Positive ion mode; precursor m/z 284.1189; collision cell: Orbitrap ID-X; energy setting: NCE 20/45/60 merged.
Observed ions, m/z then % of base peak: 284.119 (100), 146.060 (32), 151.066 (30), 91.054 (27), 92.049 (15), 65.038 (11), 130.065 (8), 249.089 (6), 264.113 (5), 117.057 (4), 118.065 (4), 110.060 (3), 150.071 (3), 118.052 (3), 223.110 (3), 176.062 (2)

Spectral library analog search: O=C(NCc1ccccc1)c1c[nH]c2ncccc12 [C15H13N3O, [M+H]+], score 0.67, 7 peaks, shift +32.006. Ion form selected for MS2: [M+H]+. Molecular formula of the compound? C16H14FN3O. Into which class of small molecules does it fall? Diazanaphthalenes / Benzodiazines. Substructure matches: aniline nitrogen, benzene ring, pyrimidine. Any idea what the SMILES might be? Cc1ccccc1-n1c(CF)nc2ccc(N)cc2c1=O. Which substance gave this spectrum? afloqualone.
